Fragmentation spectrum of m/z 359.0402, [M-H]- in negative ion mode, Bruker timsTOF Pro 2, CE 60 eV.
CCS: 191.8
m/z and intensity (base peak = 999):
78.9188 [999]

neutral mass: 360.0473
formula: C17H17BrN2O2
diagnostic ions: 78.9188 = bromide
smiles: CC(C)C(=O)Nc1cccc(NC(=O)c2ccccc2Br)c1
